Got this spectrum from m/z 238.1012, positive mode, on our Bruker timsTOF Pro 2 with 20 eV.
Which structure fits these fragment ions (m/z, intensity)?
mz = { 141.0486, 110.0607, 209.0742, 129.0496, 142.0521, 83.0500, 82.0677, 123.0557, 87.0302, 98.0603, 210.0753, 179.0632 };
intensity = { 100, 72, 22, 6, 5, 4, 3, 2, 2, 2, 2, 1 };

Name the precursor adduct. [M+H-CH3OH]+
Neutral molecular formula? C12H19N3O2S
Structure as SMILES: COC1(C(=O)Nc2nc(C)c(C)s2)CCNCC1
Compound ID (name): N-(4,5-dimethyl-1,3-thiazol-2-yl)-4-methoxypiperidine-4-carboxamide
